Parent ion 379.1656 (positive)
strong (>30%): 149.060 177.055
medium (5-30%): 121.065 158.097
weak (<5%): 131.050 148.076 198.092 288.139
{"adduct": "[M+H]+", "formula": "C22H22N2O4", "smiles": "CCc1cccc2c(CC(=O)NC(C(=O)O)c3ccc4c(c3)CCO4)c[nH]c12", "name": "2-(2,3-dihydro-1-benzofuran-5-yl)-2-[2-(7-ethyl-1H-indol-3-yl)acetamido]acetic acid", "instrument": "Bruker timsTOF Pro 2", "collision_energy": "40 eV", "ccs": "191.8"}
